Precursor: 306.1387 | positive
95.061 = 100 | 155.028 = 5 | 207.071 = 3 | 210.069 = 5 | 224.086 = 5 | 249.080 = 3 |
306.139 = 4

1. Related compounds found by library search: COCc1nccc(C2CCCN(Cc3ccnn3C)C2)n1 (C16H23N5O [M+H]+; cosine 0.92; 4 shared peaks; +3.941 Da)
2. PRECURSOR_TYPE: [M+H]+
3. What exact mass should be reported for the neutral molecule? 305.1310
4. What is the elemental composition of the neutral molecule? C14H19N5OS
5. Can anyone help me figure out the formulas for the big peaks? 224.086 C10H14N3OS+, 155.028 C6H7N2OS+, 95.061 C5H7N2+
6. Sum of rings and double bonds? 8
7. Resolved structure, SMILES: CC(=O)Nc1nc(CN(Cc2cnn(C)c2)C2CC2)cs1
8. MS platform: Bruker timsTOF Pro 2
9. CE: 20 eV
10. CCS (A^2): 171.2
